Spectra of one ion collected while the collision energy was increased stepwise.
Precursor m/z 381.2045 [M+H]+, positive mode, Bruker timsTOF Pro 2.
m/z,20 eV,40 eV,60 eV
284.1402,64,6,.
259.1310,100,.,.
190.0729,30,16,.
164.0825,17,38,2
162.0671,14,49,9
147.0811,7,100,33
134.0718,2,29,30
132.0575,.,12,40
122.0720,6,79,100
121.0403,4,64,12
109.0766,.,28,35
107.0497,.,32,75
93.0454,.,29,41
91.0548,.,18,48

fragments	284.1402 C16H18N3O2+, 259.1310 C12H15N6O+, 190.0729 C8H8N5O+, 164.0825 C8H10N3O+, 162.0671 C8H8N3O+, 147.0811 C10H11O+, 107.0497 C7H7O+, 91.0548 C7H7+
formula	C20H24N6O2
smiles	n1nn(-c2ccn(C)n2)c(C)c1C(=O)N1CCCC1c1ccc(OCC)cc1
name	4-[2-(4-ethoxyphenyl)pyrrolidine-1-carbonyl]-5-methyl-1-(1-methyl-1H-pyrazol-3-yl)-1H-1,2,3-triazole
